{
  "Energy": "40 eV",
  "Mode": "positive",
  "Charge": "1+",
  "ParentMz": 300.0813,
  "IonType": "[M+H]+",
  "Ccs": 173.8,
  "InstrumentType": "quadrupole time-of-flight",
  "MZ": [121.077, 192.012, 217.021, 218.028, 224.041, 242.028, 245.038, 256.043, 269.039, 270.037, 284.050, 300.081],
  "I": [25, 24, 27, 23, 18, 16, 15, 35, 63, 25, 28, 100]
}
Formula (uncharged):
C15H13N3O2S
Molecule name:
2-[2-(1,5-dimethyl-1H-pyrazol-4-yl)ethenyl]-1,3-benzothiazole-6-carboxylic acid
Connectivity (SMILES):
Cc1c(C=Cc2nc3ccc(C(=O)O)cc3s2)cnn1C
